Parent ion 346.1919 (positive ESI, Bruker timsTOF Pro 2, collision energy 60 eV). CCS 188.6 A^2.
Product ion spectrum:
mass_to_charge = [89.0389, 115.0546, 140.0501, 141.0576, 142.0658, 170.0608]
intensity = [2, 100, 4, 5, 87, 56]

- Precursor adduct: [M+H]+
- Which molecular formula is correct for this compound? C22H23N3O
- Which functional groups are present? amide, benzene ring, pyridine, piperidine
- Assigned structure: Cc1ccc2cccc(C(=O)N3CCC(Cc4ccccn4)CC3)c2n1
- Name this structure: 2-methyl-8-{4-[(pyridin-2-yl)methyl]piperidine-1-carbonyl}quinoline
